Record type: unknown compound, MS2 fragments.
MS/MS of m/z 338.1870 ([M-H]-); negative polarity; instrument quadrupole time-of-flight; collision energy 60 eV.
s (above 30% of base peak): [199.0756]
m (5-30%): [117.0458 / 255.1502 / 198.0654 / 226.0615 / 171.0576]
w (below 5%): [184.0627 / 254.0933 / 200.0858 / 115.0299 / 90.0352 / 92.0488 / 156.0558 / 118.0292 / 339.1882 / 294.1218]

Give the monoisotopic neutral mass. 339.1947. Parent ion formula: C20H24N3O2-. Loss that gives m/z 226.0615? C8H16. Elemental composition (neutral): C20H25N3O2. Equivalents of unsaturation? 10. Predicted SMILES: Cc1cc(=O)[nH]c(-c2ccc(NC(=O)C3CCCCC3(C)C)cc2)n1.
